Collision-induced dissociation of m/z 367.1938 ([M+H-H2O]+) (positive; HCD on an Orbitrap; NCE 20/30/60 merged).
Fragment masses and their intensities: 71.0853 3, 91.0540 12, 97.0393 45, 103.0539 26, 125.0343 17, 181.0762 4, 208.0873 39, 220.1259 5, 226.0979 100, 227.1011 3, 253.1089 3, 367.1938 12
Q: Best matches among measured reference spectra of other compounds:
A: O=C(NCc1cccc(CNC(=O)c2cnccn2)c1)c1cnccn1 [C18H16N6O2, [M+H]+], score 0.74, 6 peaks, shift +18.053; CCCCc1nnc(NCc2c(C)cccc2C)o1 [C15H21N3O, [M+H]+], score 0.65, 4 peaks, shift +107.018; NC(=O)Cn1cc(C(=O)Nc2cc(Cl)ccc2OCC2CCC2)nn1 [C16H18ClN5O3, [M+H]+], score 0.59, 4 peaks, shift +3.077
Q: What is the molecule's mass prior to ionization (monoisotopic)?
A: 384.1969
Q: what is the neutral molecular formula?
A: C19H25BN4O4
Q: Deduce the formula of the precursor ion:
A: C19H24BN4O3+
Q: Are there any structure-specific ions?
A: 91.0540 = benzyl/tropylium
Q: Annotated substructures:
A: amide; benzene ring
Q: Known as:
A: Bortezomib
Q: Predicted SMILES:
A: CC(C)CC(NC(=O)C(Cc1ccccc1)NC(=O)c1cnccn1)B(O)O
